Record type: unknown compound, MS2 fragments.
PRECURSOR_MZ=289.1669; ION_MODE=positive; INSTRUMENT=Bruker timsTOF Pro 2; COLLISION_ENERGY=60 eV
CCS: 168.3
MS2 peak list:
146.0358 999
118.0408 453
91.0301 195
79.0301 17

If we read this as [M+H]+, the neutral should be 289.1669 - 1.0073 = 288.1596 Da.
At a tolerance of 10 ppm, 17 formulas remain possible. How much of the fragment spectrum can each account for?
C12H21FN4O3 -0.5 ppm, 100%
C13H25N2O3P -2.3 ppm, 100%
C15H20N4O2 +3.5 ppm, 100%
Candidate C15H20N4O2 preferred (+3.5 ppm, RDBE 8); candidates such as C12H21FN4O3 achieve the same coverage only with more heteroatom kinds.
So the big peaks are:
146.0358 C7H4N3O+, loss of C8H17NO
118.0408 C6H4N3+, loss of C9H17NO2
Compound: CC(C)COC1CCN(C(=O)c2cnn3cccnc23)C1; Formula: C15H20N4O2
